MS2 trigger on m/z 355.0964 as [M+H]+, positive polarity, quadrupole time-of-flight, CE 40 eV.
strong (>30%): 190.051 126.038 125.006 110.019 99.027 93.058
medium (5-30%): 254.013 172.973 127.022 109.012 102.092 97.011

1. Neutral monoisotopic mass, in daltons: 354.0883
2. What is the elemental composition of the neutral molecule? C13H20F2N2O3S2
3. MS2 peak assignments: 254.013 C8H10F2NO2S2+, 102.092 C5H12NO+
4. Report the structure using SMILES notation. CC(C)(C)C(=O)NCCc1ccc(S(=O)(=O)NCC(F)F)s1
5. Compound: N-(2-{5-[(2,2-difluoroethyl)sulfamoyl]thiophen-2-yl}ethyl)-2,2-dimethylpropanamide
